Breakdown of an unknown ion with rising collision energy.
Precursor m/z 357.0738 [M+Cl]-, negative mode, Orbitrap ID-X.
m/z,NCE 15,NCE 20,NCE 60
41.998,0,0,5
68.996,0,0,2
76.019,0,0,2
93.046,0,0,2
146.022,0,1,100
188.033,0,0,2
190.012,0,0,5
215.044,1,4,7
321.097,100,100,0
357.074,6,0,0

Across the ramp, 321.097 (C15H12F3N4O-) is the base peak at the low end and 146.022 (C6H3F3N-) at the high end.
Fragments: 321.097 C15H12F3N4O-; 146.022 C6H3F3N-
Formula: C15H13F3N4O
Name: N-[1-(pyridin-2-yl)azetidin-3-yl]-6-(trifluoromethyl)pyridine-3-carboxamide
Smiles: O=C(NC1CN(c2ccccn2)C1)c1ccc(C(F)(F)F)nc1
